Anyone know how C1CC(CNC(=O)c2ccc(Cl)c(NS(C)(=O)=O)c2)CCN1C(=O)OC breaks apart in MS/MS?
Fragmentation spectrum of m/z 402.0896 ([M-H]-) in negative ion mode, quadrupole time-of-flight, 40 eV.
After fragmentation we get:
Abundant, 30-100%: 140.0276	280.1230	324.1132	402.0914
Less abundant, 5-30%: 76.9703	126.0112	154.0066	237.0780	323.1049
Low abundance, 0-5%: 90.0364	132.0326	140.9976	145.0414	169.0171	228.1153	296.0935	336.1109
